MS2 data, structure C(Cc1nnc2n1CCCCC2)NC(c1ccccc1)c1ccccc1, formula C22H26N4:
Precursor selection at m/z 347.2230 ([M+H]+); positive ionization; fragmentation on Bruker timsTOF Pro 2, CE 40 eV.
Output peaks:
msms = [(152.0630, 12), (165.0707, 12, "C13H9+"), (166.0777, 7, "C13H10+"), (167.0865, 100, "C13H11+")]
